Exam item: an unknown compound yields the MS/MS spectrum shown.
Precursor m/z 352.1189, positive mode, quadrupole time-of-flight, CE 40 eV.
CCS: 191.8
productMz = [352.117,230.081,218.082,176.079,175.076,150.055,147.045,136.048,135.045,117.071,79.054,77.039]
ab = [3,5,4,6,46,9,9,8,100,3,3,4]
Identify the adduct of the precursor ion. [M+H]+. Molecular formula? C20H17NO5. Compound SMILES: CCc1ccc2oc(C(=O)NCc3ccc4c(c3)OCO4)cc(=O)c2c1.
